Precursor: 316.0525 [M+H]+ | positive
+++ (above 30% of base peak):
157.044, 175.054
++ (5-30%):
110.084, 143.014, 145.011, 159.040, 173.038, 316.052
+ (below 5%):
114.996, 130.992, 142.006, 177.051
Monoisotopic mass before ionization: 315.0444. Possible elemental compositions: C8H15FN3O5PS (-0.6 ppm), C12H14ClN3O3S (+2.5 ppm), C7H14ClF4N3O2S (+6.6 ppm); 70 CHNOPSFCl formulas within 10 ppm. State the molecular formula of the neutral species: C12H14ClN3O3S. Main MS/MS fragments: 175.054 C6H11N2O2S+; 173.038 C6H9N2O2S+; 157.044 C6H9N2OS+; 110.084 C6H10N2+. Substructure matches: phenol, aniline nitrogen, sulfonamide, benzene ring, imidazole, aryl chloride. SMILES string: c1cc(O)c(NS(=O)(=O)c2cn(C(C)C)cn2)c(Cl)c1. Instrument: Bruker timsTOF Pro 2. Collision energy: 20 eV. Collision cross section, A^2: 167.3.
